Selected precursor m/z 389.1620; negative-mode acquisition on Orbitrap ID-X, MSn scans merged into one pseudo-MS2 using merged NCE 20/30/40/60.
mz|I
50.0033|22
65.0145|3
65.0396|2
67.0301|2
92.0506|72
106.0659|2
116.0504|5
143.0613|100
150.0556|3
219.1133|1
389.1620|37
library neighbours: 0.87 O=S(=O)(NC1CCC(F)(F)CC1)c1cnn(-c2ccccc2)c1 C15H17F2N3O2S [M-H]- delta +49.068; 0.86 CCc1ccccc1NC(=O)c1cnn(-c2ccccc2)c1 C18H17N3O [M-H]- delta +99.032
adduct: [M-H]-
formula: C22H22N4O3
groups: amide; benzene ring; morpholine; pyrazole
smiles: Cc1c(NC(=O)c2cnn(-c3ccccc3)c2)cccc1C(=O)N1CCOCC1
